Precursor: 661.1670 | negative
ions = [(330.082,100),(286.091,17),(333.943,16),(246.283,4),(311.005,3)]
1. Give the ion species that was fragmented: [2M-H]-
2. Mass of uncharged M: 331.0878
3. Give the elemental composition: C17H17NO4S
4. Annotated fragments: 286.091 C16H16NO2S-
5. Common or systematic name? 2-(2,3-dihydro-1-benzofuran-5-yl)-2-[(4,5-dimethylthiophen-2-yl)formamido]acetic acid
6. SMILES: Cc1cc(C(=O)NC(C(=O)O)c2ccc3c(c2)CCO3)sc1C
7. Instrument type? Bruker timsTOF Pro 2
8. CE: 20 eV
9. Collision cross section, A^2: 245.1
